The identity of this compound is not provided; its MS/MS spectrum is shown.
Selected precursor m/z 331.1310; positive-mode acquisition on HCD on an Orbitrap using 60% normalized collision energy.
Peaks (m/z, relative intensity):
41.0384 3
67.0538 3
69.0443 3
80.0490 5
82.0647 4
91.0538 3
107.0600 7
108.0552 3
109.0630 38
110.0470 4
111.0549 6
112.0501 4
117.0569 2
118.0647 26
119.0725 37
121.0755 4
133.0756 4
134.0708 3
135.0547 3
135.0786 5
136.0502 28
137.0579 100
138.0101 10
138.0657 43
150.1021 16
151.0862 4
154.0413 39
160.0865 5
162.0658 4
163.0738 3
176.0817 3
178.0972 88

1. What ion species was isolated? [M+H]+
2. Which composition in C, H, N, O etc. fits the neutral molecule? C17H19ClN4O
3. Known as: 3-[4-(2-chlorophenyl)piperazin-1-yl]-1-cyclopropyl-1,2-dihydropyrazin-2-one
4. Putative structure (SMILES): O=c1c(N2CCN(c3ccccc3Cl)CC2)nccn1C1CC1
